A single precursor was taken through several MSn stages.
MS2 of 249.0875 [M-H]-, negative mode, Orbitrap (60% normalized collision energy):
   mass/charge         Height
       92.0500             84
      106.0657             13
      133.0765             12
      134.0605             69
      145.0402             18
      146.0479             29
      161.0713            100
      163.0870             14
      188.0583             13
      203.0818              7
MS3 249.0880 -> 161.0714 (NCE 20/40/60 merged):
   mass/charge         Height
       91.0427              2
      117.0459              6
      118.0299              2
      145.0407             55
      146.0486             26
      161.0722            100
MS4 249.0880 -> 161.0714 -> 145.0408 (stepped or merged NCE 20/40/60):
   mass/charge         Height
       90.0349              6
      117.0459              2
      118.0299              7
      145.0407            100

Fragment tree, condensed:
C12H13N2O4- -(C3H4O3)-> C9H9N2O- -(CH4)-> C8H5N2O-
FORMULA: C12H14N2O4
SMILES: N(C(C)=O)c1ccc(C(=O)N(C)CC(=O)O)cc1
